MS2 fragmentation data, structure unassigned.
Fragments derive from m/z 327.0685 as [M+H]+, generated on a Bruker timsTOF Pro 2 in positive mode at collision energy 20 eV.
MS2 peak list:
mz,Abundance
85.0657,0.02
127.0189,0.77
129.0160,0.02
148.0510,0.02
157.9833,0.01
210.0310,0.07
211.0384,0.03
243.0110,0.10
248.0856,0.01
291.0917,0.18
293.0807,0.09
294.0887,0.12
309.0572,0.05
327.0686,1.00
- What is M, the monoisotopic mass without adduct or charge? 326.0604
- What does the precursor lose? H2O (water) to 309.0572, ClH (hydrogen chloride) to 291.0917
- Molecular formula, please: C13H15ClN4O2S
- Equivalents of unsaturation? 8
- What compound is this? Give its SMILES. O=c1[nH]nc(SCc2ccncc2Cl)n1CC1CCCO1
